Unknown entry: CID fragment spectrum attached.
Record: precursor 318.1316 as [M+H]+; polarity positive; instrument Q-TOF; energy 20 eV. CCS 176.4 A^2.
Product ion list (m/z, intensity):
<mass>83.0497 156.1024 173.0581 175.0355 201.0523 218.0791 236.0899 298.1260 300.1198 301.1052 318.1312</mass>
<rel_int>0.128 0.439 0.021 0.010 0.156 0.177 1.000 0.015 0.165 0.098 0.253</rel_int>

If [M+H]+ is correct, the neutral compound is 318.1316 - 1.0073 = 317.1243 Da.
Taking C15H18F3NO3 from the 47 candidates at 10 ppm (+1.4 ppm error, RDBE 6).
Formulas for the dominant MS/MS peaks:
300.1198 C15H17F3NO2+, loss of water (H2O)
236.0899 C10H13F3NO2+, loss of C5H6O
218.0791 C10H11F3NO+, loss of C5H8O2
201.0523 C10H8F3O+, loss of C5H11NO2
156.1024 C8H14NO2+, loss of C7H5F3O
Note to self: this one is O=C(NCC(O)COc1ccc(C(F)(F)F)cc1)C1CCC1, C15H18F3NO3.
